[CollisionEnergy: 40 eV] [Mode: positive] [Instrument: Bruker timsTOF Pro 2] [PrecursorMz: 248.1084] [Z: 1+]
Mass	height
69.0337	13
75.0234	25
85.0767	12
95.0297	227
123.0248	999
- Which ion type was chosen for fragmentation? [M+H-H2O]+
- What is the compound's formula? C14H16FNO3
- Fragment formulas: 123.0248 C7H4FO+; 95.0297 C6H4F+
- Neutral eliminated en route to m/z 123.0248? C7H11NO
- What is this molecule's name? 3-[N-cyclopropyl-1-(2-fluorophenyl)formamido]-2-methylpropanoic acid
- Which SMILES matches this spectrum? c1(F)ccccc1C(=O)N(CC(C)C(=O)O)C1CC1
